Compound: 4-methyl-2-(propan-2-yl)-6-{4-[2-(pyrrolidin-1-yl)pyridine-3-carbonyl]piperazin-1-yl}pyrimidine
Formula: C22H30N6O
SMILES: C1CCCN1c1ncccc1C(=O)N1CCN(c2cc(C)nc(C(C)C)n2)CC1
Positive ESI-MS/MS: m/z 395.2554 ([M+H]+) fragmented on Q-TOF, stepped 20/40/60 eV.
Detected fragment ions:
128.050;3(C9H6N+) 130.066;8(C9H8N+) 131.063;2 147.056;4(C8H7N2O+) 147.092;3(C9H11N2+) 156.069;11(C10H8N2+) 157.077;48(C10H9N2+) 175.087;100(C10H11N2O+) 395.256;59(C22H31N6O+)
Ion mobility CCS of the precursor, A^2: 205.6
